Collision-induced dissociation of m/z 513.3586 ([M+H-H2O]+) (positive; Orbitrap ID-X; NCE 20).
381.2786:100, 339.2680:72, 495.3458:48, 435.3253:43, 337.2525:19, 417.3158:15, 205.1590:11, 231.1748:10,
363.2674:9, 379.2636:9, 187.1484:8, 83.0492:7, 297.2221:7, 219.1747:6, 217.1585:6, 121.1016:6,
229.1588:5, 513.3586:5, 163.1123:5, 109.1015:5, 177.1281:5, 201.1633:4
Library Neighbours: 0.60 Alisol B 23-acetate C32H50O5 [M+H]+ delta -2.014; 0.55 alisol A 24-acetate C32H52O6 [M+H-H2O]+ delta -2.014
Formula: C32H50O6
Fragments: 495.3458 C32H47O4+; 435.3253 C30H43O2+; 417.3158 C30H41O+; 381.2786 C26H37O2+; 339.2680 C24H35O+; 337.2525 C24H33O+; 231.1748 C16H23O+; 205.1590 C14H21O+
Rdbe: 8
Np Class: Terpenoids; Triterpenoids
Smiles: CC(=O)OC(C1CC(C)C2=C3CC(O)C4C5(C)CCC(=O)C(C)(C)C5CCC4(C)C3(C)CC2O1)C(C)(C)O
Name: Alisol F 24-acetate
Reported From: Phellodendron amurense
